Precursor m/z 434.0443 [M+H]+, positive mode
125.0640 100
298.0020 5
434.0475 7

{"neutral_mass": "433.0366", "formula": "C19H13F2N3O3S2", "smiles": "CN(c1ccc(F)cc1)S(=O)(=O)c1ccsc1-c1nc(-c2cccc(F)c2)no1", "instrument": "Orbitrap ID-X", "collision_energy": "NCE 20%"}
